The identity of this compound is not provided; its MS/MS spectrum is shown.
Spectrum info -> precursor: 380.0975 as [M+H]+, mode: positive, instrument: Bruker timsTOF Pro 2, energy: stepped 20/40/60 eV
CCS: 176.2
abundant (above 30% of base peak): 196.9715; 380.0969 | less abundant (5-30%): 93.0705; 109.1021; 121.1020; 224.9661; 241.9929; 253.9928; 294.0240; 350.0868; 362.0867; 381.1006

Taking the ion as [M+H]+, the neutral mass is 380.0975 - 1.0073 = 379.0902 Da.
The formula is C17H22BrN3O2 (+1.8 ppm, RDBE 8).
Identify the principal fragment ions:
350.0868 C16H21BrN3O+, loss of formaldehyde (CH2O)
253.9928 C9H9BrN3O+, loss of C8H14O
241.9929 C8H9BrN3O+, loss of C9H14O
196.9715 C7H6BrN2+, loss of C10H17NO2
121.1020 C9H13+, loss of C8H10BrN3O2
Substructure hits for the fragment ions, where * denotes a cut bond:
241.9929 *N(*)C(=O)c1nc(C2CC2)ncc1Br
196.9715 *c1nc(C2CC2)ncc1Br
Pretty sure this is O=C(c1nc(C2CC2)ncc1Br)N1CCCC1C1CCOCC1 - formula checks out as C17H22BrN3O2.
